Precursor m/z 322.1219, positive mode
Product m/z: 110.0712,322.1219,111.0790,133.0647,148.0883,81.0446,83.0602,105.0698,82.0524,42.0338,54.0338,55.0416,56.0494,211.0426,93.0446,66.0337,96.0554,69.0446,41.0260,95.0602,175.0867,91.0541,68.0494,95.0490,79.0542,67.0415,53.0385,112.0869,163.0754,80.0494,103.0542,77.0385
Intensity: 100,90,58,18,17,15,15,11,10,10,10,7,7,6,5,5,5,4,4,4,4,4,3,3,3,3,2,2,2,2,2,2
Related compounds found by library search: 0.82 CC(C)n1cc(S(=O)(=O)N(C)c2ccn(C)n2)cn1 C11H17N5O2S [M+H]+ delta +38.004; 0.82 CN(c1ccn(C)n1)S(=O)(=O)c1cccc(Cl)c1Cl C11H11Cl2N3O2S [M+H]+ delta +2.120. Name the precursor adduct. [M+H]+. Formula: C15H19N3O3S. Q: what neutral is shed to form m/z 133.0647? C6H11N3O2S. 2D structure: CN(c1ccn(C)n1)S(=O)(=O)c1ccc2c(c1)CC(C)(C)O2. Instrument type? Orbitrap ID-X, MSn scans merged into one pseudo-MS2. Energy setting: stepped or merged NCE 20/30/40/60.
